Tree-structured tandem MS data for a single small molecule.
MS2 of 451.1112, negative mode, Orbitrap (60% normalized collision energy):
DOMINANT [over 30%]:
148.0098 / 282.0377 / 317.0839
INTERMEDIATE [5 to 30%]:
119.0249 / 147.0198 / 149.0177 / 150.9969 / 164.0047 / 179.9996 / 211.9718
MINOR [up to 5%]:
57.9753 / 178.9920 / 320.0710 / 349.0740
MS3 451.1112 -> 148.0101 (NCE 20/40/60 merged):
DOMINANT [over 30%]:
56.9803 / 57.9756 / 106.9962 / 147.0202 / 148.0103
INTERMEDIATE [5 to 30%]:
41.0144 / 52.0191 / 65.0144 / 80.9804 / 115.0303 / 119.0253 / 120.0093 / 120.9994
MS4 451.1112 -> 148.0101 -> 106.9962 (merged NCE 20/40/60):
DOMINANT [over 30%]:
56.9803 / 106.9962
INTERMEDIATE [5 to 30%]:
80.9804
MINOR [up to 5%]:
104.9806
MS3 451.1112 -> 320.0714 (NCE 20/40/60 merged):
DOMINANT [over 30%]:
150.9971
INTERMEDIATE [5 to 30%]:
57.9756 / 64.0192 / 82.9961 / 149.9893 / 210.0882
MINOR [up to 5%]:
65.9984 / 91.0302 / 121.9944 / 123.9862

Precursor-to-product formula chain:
C19H23N4O5S2- -(C12H19N2O5S)-> C7H4N2S- -(CHN2)-> C6H3S-
1. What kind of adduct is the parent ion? [M-H]-
2. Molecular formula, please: C19H24N4O5S2
3. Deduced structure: C1CCCN1S(=O)(=O)c1ccc2nc(NC(=O)C3CC(=O)N(CCOC)C3)sc2c1
